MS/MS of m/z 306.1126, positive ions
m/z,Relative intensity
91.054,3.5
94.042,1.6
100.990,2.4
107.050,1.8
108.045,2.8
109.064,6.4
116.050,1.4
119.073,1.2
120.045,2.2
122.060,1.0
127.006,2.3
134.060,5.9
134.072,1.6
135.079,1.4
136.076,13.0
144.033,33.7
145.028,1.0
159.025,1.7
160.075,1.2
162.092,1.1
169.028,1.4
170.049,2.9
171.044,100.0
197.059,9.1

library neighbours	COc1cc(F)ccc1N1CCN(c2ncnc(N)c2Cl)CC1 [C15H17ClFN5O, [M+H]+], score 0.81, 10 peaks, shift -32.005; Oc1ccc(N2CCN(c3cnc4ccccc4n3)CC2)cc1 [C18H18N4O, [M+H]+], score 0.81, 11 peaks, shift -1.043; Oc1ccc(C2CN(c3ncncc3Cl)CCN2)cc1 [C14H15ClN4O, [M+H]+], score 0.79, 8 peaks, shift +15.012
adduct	[M+H]+
formula	C14H16ClN5O
fragments	197.059 C8H10ClN4+; 171.044 C6H8ClN4+; 136.076 C8H10NO+; 134.060 C8H8NO+
smiles	Oc1ccc(N2CCN(c3ncnc(N)c3Cl)CC2)cc1
instrument	Bruker timsTOF Pro 2
collision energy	40 eV
ccs	167.7
